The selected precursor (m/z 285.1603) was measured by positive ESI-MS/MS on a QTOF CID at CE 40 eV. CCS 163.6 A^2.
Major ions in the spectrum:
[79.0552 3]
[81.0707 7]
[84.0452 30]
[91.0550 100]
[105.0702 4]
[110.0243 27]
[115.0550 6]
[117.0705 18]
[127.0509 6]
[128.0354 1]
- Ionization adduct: [M+H]+
- Provide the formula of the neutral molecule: C17H20N2O2
- Structure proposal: Cc1cnc(C(=O)NCC2CCCC2c2ccccc2)o1
